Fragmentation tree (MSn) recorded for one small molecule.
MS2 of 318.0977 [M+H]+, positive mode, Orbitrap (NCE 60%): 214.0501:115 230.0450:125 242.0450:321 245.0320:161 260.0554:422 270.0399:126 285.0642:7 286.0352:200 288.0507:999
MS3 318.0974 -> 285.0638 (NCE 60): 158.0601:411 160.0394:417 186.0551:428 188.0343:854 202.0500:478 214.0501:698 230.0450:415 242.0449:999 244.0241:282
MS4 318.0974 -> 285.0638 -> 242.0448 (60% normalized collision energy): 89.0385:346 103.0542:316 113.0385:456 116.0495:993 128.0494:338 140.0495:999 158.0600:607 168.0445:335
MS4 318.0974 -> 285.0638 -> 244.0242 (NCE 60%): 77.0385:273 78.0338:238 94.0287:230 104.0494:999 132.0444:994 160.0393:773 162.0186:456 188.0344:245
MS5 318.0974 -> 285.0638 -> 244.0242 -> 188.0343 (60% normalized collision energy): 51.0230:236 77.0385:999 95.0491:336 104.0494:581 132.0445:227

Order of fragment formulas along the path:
C16H16NO6+ -(CH5O)-> C15H11NO5+ -(C2H3O)-> C13H8NO4+
C16H16NO6+ -(CH5O)-> C15H11NO5+ -(C3H5)-> C12H6NO5+ -(C2O2)-> C10H6NO3+
Best-fit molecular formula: C16H15NO6. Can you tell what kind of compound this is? Benzoquinolines. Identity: buxifoliadine-H. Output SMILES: COc1c(O)ccc2c(=O)c3c(O)cc(O)c(OC)c3n(C)c12. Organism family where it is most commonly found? Rutaceae.
